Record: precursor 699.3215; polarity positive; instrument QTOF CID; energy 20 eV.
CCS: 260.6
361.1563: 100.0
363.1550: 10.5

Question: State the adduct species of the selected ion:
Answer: [2M+Na]+
Question: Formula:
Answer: C17H26N2O3S
